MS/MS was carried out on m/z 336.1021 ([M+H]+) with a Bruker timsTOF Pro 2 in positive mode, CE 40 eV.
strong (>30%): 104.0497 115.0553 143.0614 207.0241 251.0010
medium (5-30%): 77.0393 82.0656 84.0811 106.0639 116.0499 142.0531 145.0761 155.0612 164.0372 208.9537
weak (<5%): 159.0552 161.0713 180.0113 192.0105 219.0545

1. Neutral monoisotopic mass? 335.0940
2. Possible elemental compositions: C12H24ClF2NOS2 (-2.3 ppm), C15H17N3O4S (+2.5 ppm), C10H24Cl2N3O3P (+4.7 ppm), C13H20ClFN3O2P (-5.2 ppm); 78 CHNOPSFCl formulas within 10 ppm
3. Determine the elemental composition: C15H17N3O4S
4. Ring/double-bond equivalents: 9
5. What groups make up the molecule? carboxylic acid; sulfonamide; benzene ring; pyrrolidine; pyrazole
6. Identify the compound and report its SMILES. CC1(C(=O)O)CCN(S(=O)(=O)c2cnn(-c3ccccc3)c2)C1
